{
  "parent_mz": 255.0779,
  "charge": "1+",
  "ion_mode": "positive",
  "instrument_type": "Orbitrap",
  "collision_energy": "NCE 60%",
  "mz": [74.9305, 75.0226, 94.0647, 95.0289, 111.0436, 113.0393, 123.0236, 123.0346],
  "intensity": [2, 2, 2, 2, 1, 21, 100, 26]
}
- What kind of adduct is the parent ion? [M+H]+
- State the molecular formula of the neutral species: C11H11FN2O4
- Top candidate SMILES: O=C(O)CNC(=O)CNC(=O)c1ccc(F)cc1
